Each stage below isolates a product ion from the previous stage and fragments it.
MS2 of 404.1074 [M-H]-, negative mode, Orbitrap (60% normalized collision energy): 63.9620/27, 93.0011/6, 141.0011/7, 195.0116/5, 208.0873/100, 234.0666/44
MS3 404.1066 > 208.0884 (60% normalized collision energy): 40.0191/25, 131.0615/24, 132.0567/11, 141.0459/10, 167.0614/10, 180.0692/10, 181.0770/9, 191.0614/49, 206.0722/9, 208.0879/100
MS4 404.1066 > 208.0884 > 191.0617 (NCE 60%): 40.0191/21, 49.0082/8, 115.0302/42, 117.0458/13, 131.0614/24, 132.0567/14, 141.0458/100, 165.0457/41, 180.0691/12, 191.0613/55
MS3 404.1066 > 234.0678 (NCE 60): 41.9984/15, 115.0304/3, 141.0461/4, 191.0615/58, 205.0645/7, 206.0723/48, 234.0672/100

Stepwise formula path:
C22H18N3O3S- -(C9H8O3S)-> C13H10N3- -(H3N)-> C13H7N2-
C22H18N3O3S- -(C8H10O2S)-> C14H8N3O-
Molecular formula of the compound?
C22H19N3O3S
Which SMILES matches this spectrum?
CCS(=O)(=O)c1ccccc1C(=O)Nc1ccccc1-c1nc2ccccc2[nH]1
